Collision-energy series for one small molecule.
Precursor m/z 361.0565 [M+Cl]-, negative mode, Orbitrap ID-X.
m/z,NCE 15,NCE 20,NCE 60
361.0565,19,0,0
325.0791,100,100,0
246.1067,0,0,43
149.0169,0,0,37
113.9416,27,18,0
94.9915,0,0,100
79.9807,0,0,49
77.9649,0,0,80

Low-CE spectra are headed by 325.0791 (C13H17N4O2S2-); high-CE spectra are headed by 94.9915 (H3N2O2S-).
Formula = C13H18N4O2S2
Smiles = NS(=O)(=O)NCC1CCCN(c2nc3ccccc3s2)C1
